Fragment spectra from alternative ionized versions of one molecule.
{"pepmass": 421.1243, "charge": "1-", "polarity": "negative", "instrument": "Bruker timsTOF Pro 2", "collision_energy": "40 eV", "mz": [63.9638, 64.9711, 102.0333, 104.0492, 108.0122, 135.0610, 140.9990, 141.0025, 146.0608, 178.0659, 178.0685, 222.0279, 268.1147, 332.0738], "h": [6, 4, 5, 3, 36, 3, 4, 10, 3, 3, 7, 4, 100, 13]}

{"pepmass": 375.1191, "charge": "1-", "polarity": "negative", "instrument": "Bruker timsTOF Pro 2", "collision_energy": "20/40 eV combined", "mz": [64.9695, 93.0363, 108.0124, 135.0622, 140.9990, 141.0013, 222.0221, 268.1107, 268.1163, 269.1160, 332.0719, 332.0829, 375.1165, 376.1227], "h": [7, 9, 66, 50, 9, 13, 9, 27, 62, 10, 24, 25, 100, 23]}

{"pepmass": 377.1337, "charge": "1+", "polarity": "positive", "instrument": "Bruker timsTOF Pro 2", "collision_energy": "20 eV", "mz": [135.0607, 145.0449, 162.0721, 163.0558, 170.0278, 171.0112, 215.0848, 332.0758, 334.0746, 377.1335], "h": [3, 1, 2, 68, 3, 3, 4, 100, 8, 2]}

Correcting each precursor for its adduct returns 376.1261 from 421.1243 as [M+HCOO]-, 376.1264 from 375.1191 as [M-H]-, 376.1264 from 377.1337 as [M+H]+.
1. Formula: C19H21FN2O3S
2. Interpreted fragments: from the [M+HCOO]- precursor, 268.1147 C17H15FNO-; 108.0122 C2H6NO2S-; 102.0333 C7H4N-; 64.9711 HO2S-; 63.9638 O2S-
3. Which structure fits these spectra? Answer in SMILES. CN(C)S(=O)(=O)c1ccccc1CNC(=O)C1CC1c1ccc(F)cc1
